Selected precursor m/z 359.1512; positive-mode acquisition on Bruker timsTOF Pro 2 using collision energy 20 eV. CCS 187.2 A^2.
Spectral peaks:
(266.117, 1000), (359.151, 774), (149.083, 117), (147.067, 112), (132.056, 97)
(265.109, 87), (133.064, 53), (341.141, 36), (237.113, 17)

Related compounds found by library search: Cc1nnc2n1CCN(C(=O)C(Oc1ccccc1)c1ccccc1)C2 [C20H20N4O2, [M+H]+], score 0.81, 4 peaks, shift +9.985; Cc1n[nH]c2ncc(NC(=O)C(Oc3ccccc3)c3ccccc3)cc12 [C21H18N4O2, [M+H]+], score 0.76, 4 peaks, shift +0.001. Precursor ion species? [M+H]+. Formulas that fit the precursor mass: C15H24Cl2N6 (-0.1 ppm), C12H27ClN4O4S (-0.6 ppm), C21H18N4O2 (+2.6 ppm), C11H24F2N6OS2 (+5.1 ppm), C10H24ClFN8OS (-7.6 ppm); 76 CHNOPSFCl formulas within 10 ppm. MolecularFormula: C21H18N4O2. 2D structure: O=C(NCc1nnc2ccccn12)C(Oc1ccccc1)c1ccccc1. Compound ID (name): 2-phenoxy-2-phenyl-N-({[1,2,4]triazolo[4,3-a]pyridin-3-yl}methyl)acetamide.
